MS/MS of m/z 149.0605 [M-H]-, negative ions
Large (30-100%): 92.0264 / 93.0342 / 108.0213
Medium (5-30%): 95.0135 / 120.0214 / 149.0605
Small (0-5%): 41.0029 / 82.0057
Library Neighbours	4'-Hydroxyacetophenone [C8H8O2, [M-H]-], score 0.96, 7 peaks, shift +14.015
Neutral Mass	150.0681
Candidate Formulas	C9H10O2 (-2.0 ppm), C4H11ClN4 (+3.7 ppm)
Formula	C9H10O2
Rdbe	5
Class	Organooxygen compounds / Carbonyl compounds
Groups	ketone, phenol, benzene ring
Smiles	CCC(=O)c1ccc(O)cc1
Name	4'-Hydroxypropiophenone
Instrument	Orbitrap ID-X
Collision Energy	NCE 45
